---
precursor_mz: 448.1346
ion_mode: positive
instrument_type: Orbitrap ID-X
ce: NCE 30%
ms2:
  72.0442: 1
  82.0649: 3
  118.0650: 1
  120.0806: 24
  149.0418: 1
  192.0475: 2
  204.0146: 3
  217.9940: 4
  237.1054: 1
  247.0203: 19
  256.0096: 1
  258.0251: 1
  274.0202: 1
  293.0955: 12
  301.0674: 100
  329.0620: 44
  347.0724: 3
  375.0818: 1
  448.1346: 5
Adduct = [M+H]+
Neutral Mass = 447.1286
Precursor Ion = C21H26N3O4S2+
Fragments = 329.0620 C13H17N2O4S2+; 301.0674 C12H17N2O3S2+; 293.0955 C14H17N2O3S+; 247.0203 C8H11N2O3S2+; 120.0806 C8H10N+
Formula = C21H25N3O4S2
Groups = amide, sulfonamide, benzene ring, piperidine, thiophene
Smiles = CN(C)C(=O)c1csc(S(=O)(=O)N2CCC(C(=O)N3CCc4ccccc43)CC2)c1
Name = 5-{[4-(2,3-DIHYDRO-1H-INDOLE-1-CARBONYL)PIPERIDIN-1-YL]SULFONYL}-N,N-DIMETHYLTHIOPHENE-3-CARBOXAMIDE
